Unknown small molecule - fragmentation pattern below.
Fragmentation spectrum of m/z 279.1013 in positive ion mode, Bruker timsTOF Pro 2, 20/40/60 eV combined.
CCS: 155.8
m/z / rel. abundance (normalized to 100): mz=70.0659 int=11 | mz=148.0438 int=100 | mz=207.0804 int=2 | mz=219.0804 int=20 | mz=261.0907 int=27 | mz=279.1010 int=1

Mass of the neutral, [M+H]+ basis: 279.1013 - 1.0073 = 278.0940 Da
Formula: C10H18N2O5S, +1.4 ppm, RDBE 3 (one of 34 candidates at 10 ppm).
With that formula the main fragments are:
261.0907 C10H17N2O4S+, loss of water (H2O)
219.0804 C8H15N2O3S+, loss of acetic acid (C2H4O2)
148.0438 C5H10NO2S+, loss of C5H9NO3
70.0659 C4H8N+, loss of C6H11NO5S; pyrrolinium (proline/pyrrolidine immonium)
Likely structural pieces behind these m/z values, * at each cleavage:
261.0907 *C(=O)CCN(C)C(=O)C1CCCN1S(C)(=O)=O
219.0804 *CN(C)C(=O)C1CCCN1S(C)(=O)=O
148.0438 *C1CCCN1S(C)(=O)=O
70.0659 *C1CCCN1*
These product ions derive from CN(CCC(=O)O)C(=O)C1CCCN1S(C)(=O)=O, molecular formula C10H18N2O5S.
A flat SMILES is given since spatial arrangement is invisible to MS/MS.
